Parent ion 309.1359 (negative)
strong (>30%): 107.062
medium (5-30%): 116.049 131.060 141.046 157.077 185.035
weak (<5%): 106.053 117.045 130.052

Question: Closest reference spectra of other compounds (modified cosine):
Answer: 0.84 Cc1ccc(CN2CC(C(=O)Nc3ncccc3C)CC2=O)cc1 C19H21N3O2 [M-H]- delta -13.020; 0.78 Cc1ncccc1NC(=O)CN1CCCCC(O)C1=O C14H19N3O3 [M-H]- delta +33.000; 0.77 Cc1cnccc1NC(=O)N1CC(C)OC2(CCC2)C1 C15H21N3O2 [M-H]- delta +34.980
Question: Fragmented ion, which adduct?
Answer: [M-H]-
Question: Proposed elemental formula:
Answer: C17H18N4O2
Question: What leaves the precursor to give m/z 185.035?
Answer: C7H12N2
Question: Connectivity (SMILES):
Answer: N(C(=O)C1CC1C(=O)Nc1ccncc1C)c1ccncc1C
Question: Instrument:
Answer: Bruker timsTOF Pro 2
Question: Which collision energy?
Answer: 60 eV
Question: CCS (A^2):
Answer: 180.8
